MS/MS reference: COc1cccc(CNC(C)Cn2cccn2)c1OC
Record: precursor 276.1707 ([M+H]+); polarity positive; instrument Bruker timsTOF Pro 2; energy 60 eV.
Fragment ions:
65.0390; 7%
77.0386; 10% C6H5+
78.0464; 7% C6H6+
79.0540; 3% C6H7+
89.0383; 4% C7H5+
91.0543; 49% C7H7+
105.0336; 4% C7H5O+
106.0408; 3% C5H4N3+
116.0499; 8% C8H6N+
135.0446; 100% C8H7O2+
136.0520; 38%
CCS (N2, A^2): 161.5
